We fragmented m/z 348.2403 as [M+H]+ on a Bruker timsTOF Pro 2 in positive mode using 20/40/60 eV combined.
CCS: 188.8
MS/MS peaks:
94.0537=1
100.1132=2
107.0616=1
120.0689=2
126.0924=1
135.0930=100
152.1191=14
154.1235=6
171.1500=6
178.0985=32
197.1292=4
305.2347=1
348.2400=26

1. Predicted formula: C18H29N5O2
2. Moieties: amide, urea, imidazole
3. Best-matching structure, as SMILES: O=C(NCCC(=O)N1CCCCCC1)NCc1cn2c(n1)CCCC2
